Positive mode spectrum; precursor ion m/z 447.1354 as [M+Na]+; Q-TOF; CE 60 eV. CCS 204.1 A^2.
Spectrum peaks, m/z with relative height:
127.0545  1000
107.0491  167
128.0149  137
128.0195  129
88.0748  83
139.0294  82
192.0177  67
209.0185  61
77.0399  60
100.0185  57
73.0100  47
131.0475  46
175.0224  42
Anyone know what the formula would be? C23H24N2O4S. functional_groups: amide; sulfonamide; benzene ring; morpholine. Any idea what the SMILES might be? O=C(C(Cc1ccccc1)NS(=O)(=O)c1ccc2ccccc2c1)N1CCOCC1. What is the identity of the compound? N-[1-(morpholin-4-yl)-1-oxo-3-phenylpropan-2-yl]naphthalene-2-sulfonamide.
